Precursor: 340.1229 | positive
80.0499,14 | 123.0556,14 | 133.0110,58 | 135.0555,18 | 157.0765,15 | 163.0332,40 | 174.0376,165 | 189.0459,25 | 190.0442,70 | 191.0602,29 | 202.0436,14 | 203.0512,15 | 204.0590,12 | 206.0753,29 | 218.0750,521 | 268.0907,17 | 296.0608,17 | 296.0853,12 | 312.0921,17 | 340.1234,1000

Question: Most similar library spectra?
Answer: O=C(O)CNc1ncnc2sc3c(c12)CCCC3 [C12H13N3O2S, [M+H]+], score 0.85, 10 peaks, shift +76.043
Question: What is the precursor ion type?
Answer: [M+H]+
Question: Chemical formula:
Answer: C17H17N5OS
Question: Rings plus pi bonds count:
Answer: 12
Question: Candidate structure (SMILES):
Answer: O=c1[nH]cnc2c1CCN(c1ncnc3sc4c(c13)CCCC4)C2
Question: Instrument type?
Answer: Bruker timsTOF Pro 2
Question: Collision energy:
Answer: 20/40/60 eV combined
Question: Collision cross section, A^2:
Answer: 181.6
